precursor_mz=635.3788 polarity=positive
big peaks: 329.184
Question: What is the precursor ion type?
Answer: [2M+Na]+
Question: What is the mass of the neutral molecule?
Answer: 306.1943
Question: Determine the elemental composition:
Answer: C17H26N2O3
Question: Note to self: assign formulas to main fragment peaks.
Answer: 329.184 C17H26N2NaO3+
Question: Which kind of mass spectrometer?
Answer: Bruker timsTOF Pro 2
Question: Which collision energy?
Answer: 40 eV
Question: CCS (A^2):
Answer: 252.9
